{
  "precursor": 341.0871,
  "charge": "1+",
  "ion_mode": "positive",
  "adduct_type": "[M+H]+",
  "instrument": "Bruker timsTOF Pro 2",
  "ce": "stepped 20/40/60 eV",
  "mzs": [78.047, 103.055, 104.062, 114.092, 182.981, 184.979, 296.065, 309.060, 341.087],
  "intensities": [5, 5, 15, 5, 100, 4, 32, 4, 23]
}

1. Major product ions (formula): 296.065 C14H19BrNO+; 182.981 C8H8Br+; 104.062 C8H8+
2. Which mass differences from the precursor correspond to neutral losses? CH3NO (formamide (or NH3 + CO)) to 296.065
3. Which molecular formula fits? C15H21BrN2O2
4. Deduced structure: COCC1(C(N)=O)CCCN1Cc1ccc(C)cc1Br
